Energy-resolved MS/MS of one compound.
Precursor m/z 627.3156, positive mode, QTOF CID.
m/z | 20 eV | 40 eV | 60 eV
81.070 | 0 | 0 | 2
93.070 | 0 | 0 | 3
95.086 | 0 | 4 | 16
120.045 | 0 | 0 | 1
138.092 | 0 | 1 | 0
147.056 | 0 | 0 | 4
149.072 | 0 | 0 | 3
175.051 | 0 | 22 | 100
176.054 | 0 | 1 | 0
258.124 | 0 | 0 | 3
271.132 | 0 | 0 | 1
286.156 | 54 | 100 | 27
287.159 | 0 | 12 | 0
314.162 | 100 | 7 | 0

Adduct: [2M+H]+
Fragments: 314.162 C16H20N5O2+, 95.086 C7H11+
Formula: C16H19N5O2
Smiles: COc1ccc(C(=O)N2CCC3(CCC3)C2)cc1-n1cnnn1
